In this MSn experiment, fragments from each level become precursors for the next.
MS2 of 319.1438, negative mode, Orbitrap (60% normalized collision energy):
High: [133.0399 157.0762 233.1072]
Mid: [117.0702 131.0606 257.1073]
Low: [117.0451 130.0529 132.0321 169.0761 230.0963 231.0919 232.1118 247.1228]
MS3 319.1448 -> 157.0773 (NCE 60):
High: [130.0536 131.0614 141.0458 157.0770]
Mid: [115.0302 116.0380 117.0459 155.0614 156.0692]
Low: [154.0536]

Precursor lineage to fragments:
C20H19N2O2- -(C10H10O2)-> C10H9N2-
{"adduct": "[M-H]-", "formula": "C20H20N2O2", "smiles": "Cc1ccc(C2Nc3ccccc3NC3=C2C(=O)OC(C)C3)cc1"}
